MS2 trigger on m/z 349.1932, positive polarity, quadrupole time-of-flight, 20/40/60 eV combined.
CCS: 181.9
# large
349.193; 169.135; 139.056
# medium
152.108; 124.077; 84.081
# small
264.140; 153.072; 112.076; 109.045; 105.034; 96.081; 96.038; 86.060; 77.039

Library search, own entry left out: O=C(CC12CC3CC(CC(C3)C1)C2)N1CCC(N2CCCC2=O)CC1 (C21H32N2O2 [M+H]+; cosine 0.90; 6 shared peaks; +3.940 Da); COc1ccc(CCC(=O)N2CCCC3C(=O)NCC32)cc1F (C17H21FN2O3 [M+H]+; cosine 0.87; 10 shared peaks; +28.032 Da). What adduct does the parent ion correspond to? [M+H]+. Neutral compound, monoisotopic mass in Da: 348.1849. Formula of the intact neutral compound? C19H25FN2O3. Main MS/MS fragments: 169.135 C9H17N2O+, 139.056 C8H8FO+, 84.081 C5H10N+. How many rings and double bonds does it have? 8. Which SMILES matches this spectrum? COc1ccc(CCC(=O)N2CCC(N3CCCC3=O)CC2)cc1F.
